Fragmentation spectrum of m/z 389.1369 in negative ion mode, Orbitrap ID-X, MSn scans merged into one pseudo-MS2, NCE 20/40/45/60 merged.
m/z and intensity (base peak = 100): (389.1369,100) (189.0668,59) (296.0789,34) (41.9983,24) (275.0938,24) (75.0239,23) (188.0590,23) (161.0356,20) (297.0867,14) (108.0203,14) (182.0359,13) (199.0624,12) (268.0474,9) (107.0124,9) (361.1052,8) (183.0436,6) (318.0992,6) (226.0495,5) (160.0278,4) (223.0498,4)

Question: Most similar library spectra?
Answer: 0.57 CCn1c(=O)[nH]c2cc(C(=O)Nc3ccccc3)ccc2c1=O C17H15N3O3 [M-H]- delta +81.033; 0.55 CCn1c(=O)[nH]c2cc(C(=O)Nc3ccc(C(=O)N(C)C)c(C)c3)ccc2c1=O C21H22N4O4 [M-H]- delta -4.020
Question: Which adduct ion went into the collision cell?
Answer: [M-H]-
Question: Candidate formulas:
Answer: C20H18N6O3 (+0.4 ppm), C16H29ClF2O4S (-0.4 ppm), C19H28ClFO3S (+2.6 ppm), C17H19FN6O4 (-2.6 ppm), C15H27ClN6S2 (+3.7 ppm); 67 CHNOPSFCl formulas within 5 ppm
Question: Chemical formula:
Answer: C20H18N6O3
Question: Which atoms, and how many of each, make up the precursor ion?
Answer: C20H17N6O3-
Question: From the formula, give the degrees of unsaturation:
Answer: 15
Question: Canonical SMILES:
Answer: c1c(C(=O)Nc2cnn(Cc3cccnc3)c2)ccc2c(=O)n(CC)c(=O)[nH]c12
